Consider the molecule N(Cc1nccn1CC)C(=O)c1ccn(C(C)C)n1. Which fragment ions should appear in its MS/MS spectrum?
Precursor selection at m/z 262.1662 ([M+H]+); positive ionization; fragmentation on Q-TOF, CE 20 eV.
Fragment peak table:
peak_mz | intensity | annotation
81.045 | 26 | C4H5N2+
97.077 | 51 | C5H9N2+
109.077 | 1000 | C6H9N2+
137.072 | 61 | C7H9N2O+
262.167 | 948 | C13H20N5O+
